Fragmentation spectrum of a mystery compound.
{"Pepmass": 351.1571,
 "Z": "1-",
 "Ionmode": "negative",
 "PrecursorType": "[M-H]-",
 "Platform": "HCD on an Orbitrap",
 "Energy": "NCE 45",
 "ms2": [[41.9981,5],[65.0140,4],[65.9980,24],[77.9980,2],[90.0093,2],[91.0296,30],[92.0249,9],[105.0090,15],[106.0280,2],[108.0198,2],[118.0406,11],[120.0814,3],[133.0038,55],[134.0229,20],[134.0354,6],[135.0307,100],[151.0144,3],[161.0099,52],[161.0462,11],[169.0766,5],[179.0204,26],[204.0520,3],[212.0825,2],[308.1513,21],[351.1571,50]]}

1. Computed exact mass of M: 352.1648
2. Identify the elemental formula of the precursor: C18H19N6O2-
3. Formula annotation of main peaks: 161.0099 C6HN4O2-; 135.0307 C5H3N4O-; 134.0229 C5H2N4O-; 91.0296 C5H3N2-; 41.9981 CNO-
4. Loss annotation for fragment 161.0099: C12H18N2
5. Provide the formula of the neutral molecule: C18H20N6O2
6. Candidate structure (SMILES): Cc1c(C)cccc1N1CCN(C(=O)c2[nH]nc3c(=O)[nH]cnc23)CC1
